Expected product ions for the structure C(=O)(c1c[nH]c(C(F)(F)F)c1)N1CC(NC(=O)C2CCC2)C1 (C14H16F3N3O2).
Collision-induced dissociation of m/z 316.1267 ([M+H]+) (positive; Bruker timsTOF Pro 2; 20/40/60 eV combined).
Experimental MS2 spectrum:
114.0154 10
128.0713 5
136.0373 6
138.0919 9
142.0109 70
155.1187 19
156.1026 16
162.0170 100
179.0435 5
234.0850 8
235.0704 57
316.1281 83
